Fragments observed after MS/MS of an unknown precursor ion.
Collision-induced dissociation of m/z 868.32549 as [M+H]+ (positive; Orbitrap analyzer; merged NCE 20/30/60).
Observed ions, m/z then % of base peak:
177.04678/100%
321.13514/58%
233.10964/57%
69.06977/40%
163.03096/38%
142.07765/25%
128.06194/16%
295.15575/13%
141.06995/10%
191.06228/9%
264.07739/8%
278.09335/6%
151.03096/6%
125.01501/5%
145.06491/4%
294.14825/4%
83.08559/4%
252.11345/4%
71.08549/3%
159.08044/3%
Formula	C45H50ClN7O7S
Name	Venetoclax
Smiles	CC1(C)CCC(CN2CCN(c3ccc(C(=O)NS(=O)(=O)c4ccc(NCC5CCOCC5)c([N+](=O)[O-])c4)c(Oc4cnc5[nH]ccc5c4)c3)CC2)=C(c2ccc(Cl)cc2)C1
